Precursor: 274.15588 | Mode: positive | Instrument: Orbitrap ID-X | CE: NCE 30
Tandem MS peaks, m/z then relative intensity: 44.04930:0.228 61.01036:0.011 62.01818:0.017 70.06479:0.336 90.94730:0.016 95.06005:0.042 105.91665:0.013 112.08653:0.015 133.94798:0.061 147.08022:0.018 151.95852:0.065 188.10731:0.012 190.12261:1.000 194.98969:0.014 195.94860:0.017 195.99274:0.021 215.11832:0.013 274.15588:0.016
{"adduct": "[M+H]+", "formula": "C15H19N3O2", "smiles": "c1cc(O)ccc1C1CCN(Cc2noc(C)n2)CC1"}
